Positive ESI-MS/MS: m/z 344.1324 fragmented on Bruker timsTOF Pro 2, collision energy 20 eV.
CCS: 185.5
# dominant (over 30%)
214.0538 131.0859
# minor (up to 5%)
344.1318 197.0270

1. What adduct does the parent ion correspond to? [M+H]+
2. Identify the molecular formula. C19H21NO3S
3. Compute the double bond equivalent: 10
4. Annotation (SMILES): Cc1ccc(S(C)(=O)=O)cc1C(=O)NC1(C)Cc2ccccc2C1
5. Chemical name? 5-methanesulfonyl-2-methyl-N-(2-methyl-2,3-dihydro-1H-inden-2-yl)benzamide
